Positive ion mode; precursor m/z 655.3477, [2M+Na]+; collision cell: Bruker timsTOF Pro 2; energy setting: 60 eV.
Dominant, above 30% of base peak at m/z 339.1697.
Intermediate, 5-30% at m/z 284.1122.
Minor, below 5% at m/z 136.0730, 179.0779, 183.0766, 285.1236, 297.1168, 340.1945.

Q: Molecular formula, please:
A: C18H24N2O3
Q: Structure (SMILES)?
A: O=C(NCc1ccccc1OCC1CC1)NC1CC2CCC1O2
